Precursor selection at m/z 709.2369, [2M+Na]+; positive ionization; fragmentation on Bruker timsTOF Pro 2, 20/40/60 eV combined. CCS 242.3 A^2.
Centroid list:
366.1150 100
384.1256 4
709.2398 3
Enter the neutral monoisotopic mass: 343.1242
Elemental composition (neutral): C19H21NO3S
